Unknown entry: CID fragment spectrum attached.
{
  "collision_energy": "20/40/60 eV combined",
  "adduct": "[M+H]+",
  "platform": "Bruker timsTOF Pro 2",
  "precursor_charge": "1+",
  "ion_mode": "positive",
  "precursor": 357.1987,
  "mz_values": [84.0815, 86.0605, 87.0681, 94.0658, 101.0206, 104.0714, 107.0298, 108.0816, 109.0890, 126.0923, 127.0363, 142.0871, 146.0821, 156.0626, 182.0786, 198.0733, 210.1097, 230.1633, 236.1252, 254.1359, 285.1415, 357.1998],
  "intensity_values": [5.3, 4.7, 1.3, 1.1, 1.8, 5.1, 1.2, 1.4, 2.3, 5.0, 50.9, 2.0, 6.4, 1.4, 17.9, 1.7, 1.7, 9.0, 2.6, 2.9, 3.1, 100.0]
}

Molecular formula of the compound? C18H26F2N2O3. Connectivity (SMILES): CN(C)C(=O)COCC1CN(Cc2cccc(F)c2F)CC(C)(C)O1.
